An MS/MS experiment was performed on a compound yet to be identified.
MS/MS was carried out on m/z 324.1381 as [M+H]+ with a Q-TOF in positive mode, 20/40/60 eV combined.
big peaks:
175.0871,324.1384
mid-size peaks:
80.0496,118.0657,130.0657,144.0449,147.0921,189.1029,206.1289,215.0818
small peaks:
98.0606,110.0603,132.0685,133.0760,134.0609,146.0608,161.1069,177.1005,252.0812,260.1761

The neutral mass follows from [M+H]+ as 324.1381 - 1.0073 = 323.1308 Da.
Searched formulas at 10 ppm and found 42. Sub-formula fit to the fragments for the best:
C13H15F2N7O +0.6 ppm, 86%
C15H21N3O3S +1.4 ppm, 93%
C15H19ClFN5 -1.5 ppm, 76%
C9H22N7O2PS +4.6 ppm, 76%
C15H18FN3O4 +8.3 ppm, 89%
Best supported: C15H21N3O3S, mass error +1.4 ppm, RDBE 7.
Explaining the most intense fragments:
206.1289 C11H16N3O+, loss of C4H6O2S
189.1029 C11H13N2O+, loss of C4H9NO2S
175.0871 C10H11N2O+, loss of C5H11NO2S
147.0921 C9H11N2+, loss of C6H11NO3S
80.0496 C5H6N+, loss of C10H16N2O3S
Verdict: CN1C(=O)CC(CNS(=O)(=O)CC2CC2)C1c1ccncc1 (formula C15H21N3O3S).
